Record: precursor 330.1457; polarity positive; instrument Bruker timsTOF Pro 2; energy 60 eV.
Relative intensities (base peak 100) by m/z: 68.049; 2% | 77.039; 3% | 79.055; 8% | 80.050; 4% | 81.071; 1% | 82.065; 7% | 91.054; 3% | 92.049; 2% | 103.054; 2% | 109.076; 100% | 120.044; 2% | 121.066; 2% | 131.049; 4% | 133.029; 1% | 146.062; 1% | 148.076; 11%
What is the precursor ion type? [M+H]+. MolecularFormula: C17H19N3O4. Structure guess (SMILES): Cc1cc(C)n(CC(=O)N2CCOc3ccccc3C2C(=O)O)n1.
